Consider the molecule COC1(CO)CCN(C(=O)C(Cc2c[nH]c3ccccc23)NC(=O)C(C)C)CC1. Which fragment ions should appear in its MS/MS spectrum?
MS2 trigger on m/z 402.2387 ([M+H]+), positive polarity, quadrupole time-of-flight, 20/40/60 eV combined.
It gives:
Mass|I(rel) %|label
257.1291|24|C15H17N2O2+
229.1342|32|C14H17N2O+
159.0920|65|C10H11N2+
146.1181|100|C7H16NO2+
132.0810|14|C9H10N+
130.0655|11|C9H8N+
114.0917|53|C6H12NO+
96.0810|13|C6H10N+
